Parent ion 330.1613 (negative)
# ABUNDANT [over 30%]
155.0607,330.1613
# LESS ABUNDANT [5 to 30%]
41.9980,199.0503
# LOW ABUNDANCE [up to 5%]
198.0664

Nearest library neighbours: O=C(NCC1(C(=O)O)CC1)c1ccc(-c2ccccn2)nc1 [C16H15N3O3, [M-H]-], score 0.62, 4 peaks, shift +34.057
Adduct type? [M-H]-
Formulas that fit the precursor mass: C21H21N3O (+0.3 ppm), C13H25N5O3S (+2.3 ppm), C16H21F4N3 (+4.3 ppm); 17 CHNOPSFCl formulas within 5 ppm
Determine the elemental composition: C21H21N3O
Moieties: amide, benzene ring, pyridine
Structure, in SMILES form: Cc1ccc(C(C)NC(=O)c2ccc(-c3cccnc3)nc2)c(C)c1
MS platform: Orbitrap ID-X
Energy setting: merged NCE 20/45/60
